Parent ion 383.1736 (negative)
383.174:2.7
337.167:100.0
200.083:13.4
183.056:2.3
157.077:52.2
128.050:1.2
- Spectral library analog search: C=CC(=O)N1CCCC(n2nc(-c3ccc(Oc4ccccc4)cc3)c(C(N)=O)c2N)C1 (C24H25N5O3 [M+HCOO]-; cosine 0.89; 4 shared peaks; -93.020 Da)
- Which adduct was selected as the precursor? [M+HCOO]-
- Possible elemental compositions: C17H27N2O3P (-1.6 ppm), C19H22N4O2 (+3.3 ppm), C16H26N4O2S (-6.7 ppm), C17H32Cl2O2 (-7.5 ppm); 36 CHNOPSFCl formulas within 10 ppm
- Which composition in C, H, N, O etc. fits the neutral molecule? C19H22N4O2
- So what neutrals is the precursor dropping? CH2O2 (formic acid from the adduct) to 337.167
- Identify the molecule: 3-[1-(3,5-dimethyl-1,2-oxazol-4-yl)propyl]-1-[(quinolin-6-yl)methyl]urea
- Structure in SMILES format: CCC(NC(=O)NCc1ccc2ncccc2c1)c1c(C)noc1C
- Instrument: Bruker timsTOF Pro 2
- Collision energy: stepped 20/40/60 eV
- Collision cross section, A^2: 195.3
